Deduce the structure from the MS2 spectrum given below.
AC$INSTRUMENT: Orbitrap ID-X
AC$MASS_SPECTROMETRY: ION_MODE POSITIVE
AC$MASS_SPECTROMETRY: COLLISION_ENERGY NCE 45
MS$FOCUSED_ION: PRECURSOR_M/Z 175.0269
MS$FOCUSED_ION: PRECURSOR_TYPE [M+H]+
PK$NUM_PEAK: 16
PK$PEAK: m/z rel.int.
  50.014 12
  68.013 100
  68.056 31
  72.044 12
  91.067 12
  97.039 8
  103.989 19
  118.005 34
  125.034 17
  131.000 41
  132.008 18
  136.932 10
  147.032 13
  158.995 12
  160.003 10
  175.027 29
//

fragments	132.008 C4H5ClN2O+; 131.000 C4H4ClN2O+; 125.034 C5H5N2O2+
formula	C6H7ClN2O2
rdbe	4
groups	methoxy; aryl chloride
name	6-CHLORO-3,4-DIMETHOXYPYRIDAZINE
smiles	COc1cc(Cl)nnc1OC
